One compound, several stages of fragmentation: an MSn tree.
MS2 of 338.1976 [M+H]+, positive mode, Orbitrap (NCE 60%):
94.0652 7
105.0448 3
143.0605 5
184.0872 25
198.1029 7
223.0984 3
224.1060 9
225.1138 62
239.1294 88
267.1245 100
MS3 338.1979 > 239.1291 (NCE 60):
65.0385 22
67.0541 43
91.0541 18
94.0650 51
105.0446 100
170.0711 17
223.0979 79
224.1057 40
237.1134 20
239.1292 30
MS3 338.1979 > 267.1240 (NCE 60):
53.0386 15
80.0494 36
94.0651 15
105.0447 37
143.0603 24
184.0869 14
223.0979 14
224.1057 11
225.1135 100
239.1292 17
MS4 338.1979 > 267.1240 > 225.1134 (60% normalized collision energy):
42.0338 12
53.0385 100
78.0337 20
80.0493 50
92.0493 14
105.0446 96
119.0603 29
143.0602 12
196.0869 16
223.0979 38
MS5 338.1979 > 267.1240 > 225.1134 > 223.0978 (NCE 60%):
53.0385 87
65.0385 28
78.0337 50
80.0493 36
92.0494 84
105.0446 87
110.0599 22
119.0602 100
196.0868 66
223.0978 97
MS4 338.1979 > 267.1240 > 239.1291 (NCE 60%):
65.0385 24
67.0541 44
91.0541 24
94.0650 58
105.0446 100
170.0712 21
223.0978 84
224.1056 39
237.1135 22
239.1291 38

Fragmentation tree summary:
C19H24N5O+ -(C5H9NO)-> C14H15N4+
C19H24N5O+ -(C4H9N)-> C15H15N4O+ -(C2H2O)-> C13H13N4+ -(H2)-> C13H11N4+
C19H24N5O+ -(C4H9N)-> C15H15N4O+ -(CO)-> C14H15N4+
{"formula": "C19H23N5O", "name": "4-METHYL-2-(PYRIDIN-3-YL)-8-[2-(PYRROLIDIN-1-YL)ETHYL]-5H,6H,7H,8H-PYRIDO[2,3-D]PYRIMIDIN-7-ONE", "smiles": "Cc1nc(-c2cccnc2)nc2c1CCC(=O)N2CCN1CCCC1"}
